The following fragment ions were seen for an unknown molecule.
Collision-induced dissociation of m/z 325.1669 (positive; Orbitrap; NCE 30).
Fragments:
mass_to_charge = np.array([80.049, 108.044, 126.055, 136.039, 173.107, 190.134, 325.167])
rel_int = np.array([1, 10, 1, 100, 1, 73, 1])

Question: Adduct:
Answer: [M+H]+
Question: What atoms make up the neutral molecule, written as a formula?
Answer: C18H20N4O2
Question: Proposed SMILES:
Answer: O=C(Cn1ccccc1=O)N1Cc2ncccc2N2CCCC2C1
